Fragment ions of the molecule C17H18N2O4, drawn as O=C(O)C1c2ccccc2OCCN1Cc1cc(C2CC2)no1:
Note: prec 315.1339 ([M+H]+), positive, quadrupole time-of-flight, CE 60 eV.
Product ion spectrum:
Big peaks, 30-100% | 68.0491 [C4H6N+] / 91.0542 [C7H7+] / 94.0651 [C6H8N+] / 122.0610 [C7H8NO+]
Mid-size peaks, 5-30% | 67.0548 [C5H7+] / 77.0383 [C6H5+] / 92.0632 [C7H8+] / 93.0565 / 95.0618 [C5H7N2+] / 103.0538 [C8H7+] / 105.0700 [C8H9+] / 107.0494 [C7H7O+] / 118.0411 [C8H6O+] / 131.0472 / 132.0456 [C8H6NO+] / 132.0805 [C9H10N+] / 133.0653 [C9H9O+] / 146.0585 [C9H8NO+] / 148.0758 [C9H10NO+] / 161.0847 [C10H11NO+]
CCS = 172.7
